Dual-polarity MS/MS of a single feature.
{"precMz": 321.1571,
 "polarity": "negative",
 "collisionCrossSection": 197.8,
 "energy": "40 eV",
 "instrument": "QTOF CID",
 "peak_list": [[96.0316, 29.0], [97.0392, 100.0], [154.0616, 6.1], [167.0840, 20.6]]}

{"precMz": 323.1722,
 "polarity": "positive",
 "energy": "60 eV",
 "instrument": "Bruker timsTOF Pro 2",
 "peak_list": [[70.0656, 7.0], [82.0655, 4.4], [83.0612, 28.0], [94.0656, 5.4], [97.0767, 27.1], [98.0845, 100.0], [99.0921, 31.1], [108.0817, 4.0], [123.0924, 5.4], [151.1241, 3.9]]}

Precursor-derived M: 322.1644 from 321.1571 as [M-H]-; 322.1649 from 323.1722 as [M+H]+.
{"formula": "C15H22N4O4", "fragments": "from the [M+H]+ precursor, 99.0921 C5H11N2+, 98.0845 C5H10N2+, 97.0767 C5H9N2+, 83.0612 C4H7N2+, 70.0656 C4H8N+", "smiles": "Cc1cc(NC(=O)CN2CCN(C(C(=O)O)C3CC3)CC2)no1"}
